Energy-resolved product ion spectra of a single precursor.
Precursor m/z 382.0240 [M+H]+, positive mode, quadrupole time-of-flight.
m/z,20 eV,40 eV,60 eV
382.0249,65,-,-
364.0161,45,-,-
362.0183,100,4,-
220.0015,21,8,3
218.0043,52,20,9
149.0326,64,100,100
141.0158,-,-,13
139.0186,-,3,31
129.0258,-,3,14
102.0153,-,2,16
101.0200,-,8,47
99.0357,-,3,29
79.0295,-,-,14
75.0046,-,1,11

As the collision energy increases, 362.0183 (C13H11ClF2N3O3S+) gives way to 149.0326 (C5H4F3N2+) as the dominant ion.
fragments: 362.0183 C13H11ClF2N3O3S+, 149.0326 C5H4F3N2+, 129.0258 C5H3F2N2+, 102.0153 C4H2F2N+, 99.0357 C4H4FN2+, 79.0295 C4H3N2+
formula: C13H11ClF3N3O3S
smiles: c1cc(C(F)(F)F)nn1CC(=O)Nc1cc(S(C)(=O)=O)ccc1Cl
